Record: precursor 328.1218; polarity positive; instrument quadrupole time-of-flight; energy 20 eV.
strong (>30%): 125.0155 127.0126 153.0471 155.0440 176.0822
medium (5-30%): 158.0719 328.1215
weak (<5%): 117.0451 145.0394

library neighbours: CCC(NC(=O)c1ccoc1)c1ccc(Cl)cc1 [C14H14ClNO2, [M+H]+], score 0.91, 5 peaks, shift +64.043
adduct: [M+H]+
formula: C18H18ClN3O
fragments: 176.0822 C9H10N3O+; 158.0719 C9H8N3+; 153.0471 C9H10Cl+; 125.0155 C7H6Cl+
diagnostic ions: 125.0155 = chlorobenzyl
smiles: Cc1nc(C(=O)N(C)C(C)Cc2ccc(Cl)cc2)ccc1C#N
